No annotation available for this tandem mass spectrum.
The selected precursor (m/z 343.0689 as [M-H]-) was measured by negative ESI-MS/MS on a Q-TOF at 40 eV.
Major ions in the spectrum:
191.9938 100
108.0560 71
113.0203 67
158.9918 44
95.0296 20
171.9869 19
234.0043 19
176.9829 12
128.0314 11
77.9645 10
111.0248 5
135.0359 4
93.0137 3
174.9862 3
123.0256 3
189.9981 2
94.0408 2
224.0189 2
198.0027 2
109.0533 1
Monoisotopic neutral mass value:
344.0755
Parent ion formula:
C13H13F2N4O3S-
Annotation, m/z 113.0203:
C6H3F2-
Loss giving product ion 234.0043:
C5H7N3
Formula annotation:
C13H14F2N4O3S
Report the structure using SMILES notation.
O=S(=O)(NCC1CCC(c2ncn[nH]2)O1)c1cccc(F)c1F
Best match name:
2,3-difluoro-N-{[(2R,5S)-5-(1H-1,2,4-triazol-5-yl)oxolan-2-yl]methyl}benzene-1-sulfonamide
